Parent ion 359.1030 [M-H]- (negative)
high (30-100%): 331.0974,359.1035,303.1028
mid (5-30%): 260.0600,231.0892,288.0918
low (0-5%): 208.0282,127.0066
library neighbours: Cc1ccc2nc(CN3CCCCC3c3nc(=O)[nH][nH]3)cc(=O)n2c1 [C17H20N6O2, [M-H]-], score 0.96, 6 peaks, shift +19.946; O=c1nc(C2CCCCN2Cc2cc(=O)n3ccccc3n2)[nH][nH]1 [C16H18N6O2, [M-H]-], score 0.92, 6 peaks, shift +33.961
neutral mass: 360.1102
formula: C16H17ClN6O2
fragments: 260.0600 C13H11ClN3O-, 208.0282 C9H7ClN3O-
smiles: O=c1nc(C2CCCCN2Cc2cc(=O)n3cc(Cl)ccc3n2)[nH][nH]1
instrument: Bruker timsTOF Pro 2
collision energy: 20 eV
ccs: 188.1
